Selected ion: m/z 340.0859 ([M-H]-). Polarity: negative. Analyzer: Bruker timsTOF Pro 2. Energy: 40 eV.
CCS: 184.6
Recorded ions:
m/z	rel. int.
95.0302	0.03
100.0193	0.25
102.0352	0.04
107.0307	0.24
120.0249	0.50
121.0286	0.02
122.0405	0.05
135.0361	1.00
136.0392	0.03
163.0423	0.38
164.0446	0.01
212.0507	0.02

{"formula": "C16H12FN5O3", "smiles": "O=C(Cn1nnc(-c2ccc(F)cc2)n1)Nc1ccc2c(c1)OCO2"}
